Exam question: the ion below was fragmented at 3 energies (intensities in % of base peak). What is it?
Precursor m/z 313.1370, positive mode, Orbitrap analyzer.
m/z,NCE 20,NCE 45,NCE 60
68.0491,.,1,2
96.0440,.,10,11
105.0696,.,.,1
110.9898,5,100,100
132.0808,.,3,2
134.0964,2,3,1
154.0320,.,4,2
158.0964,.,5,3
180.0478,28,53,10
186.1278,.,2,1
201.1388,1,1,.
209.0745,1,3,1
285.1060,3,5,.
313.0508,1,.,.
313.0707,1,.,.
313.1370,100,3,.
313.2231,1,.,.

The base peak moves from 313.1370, C18H21N2OS+, at the lowest energy to 110.9898, C5H3OS+, at the highest.
Question: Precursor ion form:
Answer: [M+H]+
Question: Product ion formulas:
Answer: 180.0478 C9H10NOS+, 110.9898 C5H3OS+, 96.0440 C5H6NO+
Question: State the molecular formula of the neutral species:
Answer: C18H20N2OS
Question: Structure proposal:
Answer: O=C(c1ccsc1)N1CCC(N2CCc3ccccc3C2)C1
